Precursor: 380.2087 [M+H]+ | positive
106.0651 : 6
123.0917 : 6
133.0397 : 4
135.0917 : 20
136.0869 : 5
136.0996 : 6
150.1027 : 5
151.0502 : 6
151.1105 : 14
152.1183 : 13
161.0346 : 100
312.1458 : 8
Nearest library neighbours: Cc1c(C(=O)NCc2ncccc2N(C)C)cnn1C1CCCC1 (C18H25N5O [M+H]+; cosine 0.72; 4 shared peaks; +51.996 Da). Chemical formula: C21H25N5O2. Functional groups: amide, benzene ring, pyridine, imidazole. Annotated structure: CN(C)c1cc(CNC(=O)c2ccc3c(c2)[nH]c(=O)n3C2CCCC2)ccn1. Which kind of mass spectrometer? Orbitrap ID-X. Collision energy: NCE 60%.
